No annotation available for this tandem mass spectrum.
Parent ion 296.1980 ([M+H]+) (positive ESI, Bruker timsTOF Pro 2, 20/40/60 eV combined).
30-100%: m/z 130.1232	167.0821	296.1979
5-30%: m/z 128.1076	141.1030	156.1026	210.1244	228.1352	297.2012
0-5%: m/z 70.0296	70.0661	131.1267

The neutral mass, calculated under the [M+H]+ assumption, is 296.1980 - 1.0073 = 295.1907 Da.
A 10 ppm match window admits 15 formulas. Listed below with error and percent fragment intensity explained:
C15H25N3O3 +3.8 ppm, 90%
C9H26N7O2P +7.3 ppm, 52%
C8H22FN9O2 +9.1 ppm, 63%
Result: C15H25N3O3 explains the most MS/MS signal at +3.8 ppm, RDBE 5.
Fragment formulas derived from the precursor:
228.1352 C10H18N3O3+, loss of C5H8
210.1244 C10H16N3O2+, loss of C5H10O
167.0821 C8H11N2O2+, loss of C7H15NO
156.1026 C8H14NO2+, loss of C7H12N2O
141.1030 C7H13N2O+, loss of C8H13NO2
130.1232 C7H16NO+, loss of C8H10N2O2
128.1076 C7H14NO+, loss of C8H12N2O2
70.0661 C4H8N+, loss of C11H18N2O3
70.0296 C3H4NO+, loss of C12H22N2O2
Substructure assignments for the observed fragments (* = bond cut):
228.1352 *OCCN(*)C(=O)Nc1cc(C(C)(C)C)on1
167.0821 *C(=O)Nc1cc(C(C)(C)C)on1
156.1026 *C(=O)N1CCOC(C)(CC)C1
141.1030 *Nc1cc(C(C)(C)C)on1
Our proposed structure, CCC1(C)CN(C(=O)Nc2cc(C(C)(C)C)on2)CCO1, matches the formula C15H25N3O3.
